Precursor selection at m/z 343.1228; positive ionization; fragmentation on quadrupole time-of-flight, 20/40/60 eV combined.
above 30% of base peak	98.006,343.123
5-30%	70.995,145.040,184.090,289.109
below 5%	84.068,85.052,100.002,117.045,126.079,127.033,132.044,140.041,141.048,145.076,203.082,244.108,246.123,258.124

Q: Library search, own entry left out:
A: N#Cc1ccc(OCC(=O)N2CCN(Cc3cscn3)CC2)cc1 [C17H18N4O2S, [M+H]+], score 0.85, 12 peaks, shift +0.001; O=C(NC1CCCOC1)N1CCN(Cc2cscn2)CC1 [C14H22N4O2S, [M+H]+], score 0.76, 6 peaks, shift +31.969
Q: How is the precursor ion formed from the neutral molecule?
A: [M+H]+
Q: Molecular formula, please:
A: C17H18N4O2S
Q: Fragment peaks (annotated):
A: 246.123 C13H16N3O2+, 203.082 C11H11N2O2+, 184.090 C8H14N3S+, 145.040 C8H5N2O+, 127.033 C5H7N2S+, 126.079 C6H10N2O+, 98.006 C4H4NS+, 84.068 C4H8N2+
Q: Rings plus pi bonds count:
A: 11
Q: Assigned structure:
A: N#Cc1ccccc1OCC(=O)N1CCN(Cc2cscn2)CC1
